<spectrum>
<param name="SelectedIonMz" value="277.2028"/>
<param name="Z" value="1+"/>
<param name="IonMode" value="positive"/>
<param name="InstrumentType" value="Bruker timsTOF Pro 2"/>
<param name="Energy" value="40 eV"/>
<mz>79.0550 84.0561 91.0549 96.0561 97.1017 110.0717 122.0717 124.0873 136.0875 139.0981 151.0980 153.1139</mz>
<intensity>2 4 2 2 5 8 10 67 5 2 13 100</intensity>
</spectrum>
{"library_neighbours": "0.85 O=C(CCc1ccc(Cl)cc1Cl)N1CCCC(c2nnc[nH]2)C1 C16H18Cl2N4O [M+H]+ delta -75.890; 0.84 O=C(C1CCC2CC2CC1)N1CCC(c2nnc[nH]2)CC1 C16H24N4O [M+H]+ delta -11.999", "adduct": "[M+H]+", "formula": "C15H24N4O", "rdbe": "6", "smiles": "Cc1nc(C2CCN(C(=O)C3CC3CC(C)C)C2)n[nH]1"}
